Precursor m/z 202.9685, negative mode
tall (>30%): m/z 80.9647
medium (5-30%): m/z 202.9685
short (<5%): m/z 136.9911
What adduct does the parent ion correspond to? [M-H]-. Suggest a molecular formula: C3H8O6S2. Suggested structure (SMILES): O=S(=O)(O)CCCS(=O)(=O)O. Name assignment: Eprodisate. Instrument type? Orbitrap ID-X. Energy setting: NCE 30.
